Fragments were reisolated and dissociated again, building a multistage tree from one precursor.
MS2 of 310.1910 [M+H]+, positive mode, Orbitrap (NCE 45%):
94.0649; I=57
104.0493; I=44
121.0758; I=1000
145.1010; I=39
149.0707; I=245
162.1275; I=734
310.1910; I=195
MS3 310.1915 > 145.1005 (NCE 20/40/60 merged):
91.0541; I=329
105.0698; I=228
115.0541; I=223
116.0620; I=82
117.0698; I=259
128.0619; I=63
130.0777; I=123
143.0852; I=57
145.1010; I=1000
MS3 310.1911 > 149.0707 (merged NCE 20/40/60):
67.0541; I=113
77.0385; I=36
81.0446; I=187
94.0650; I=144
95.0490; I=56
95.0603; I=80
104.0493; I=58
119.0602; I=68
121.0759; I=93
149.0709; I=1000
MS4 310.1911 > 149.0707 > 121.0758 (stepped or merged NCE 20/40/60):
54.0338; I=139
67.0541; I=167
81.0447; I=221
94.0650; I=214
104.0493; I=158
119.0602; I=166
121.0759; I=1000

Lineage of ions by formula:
C19H24N3O+ -(C8H11N3O)-> C11H13+
C19H24N3O+ -(C11H15N)-> C8H9N2O+ -(CO)-> C7H9N2+
Formula: C19H23N3O
Smiles: O=C(C1CCc2nc[nH]c2C1)N1CCC(Cc2ccccc2)C1
